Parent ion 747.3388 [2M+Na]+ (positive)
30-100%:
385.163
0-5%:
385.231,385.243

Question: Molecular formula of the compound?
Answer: C21H22N4O2
Question: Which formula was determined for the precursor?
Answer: C42H44N8NaO4+
Question: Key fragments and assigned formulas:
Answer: 385.163 C21H22N4NaO2+
Question: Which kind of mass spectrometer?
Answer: Bruker timsTOF Pro 2
Question: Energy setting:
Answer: 60 eV
Question: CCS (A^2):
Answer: 293.6
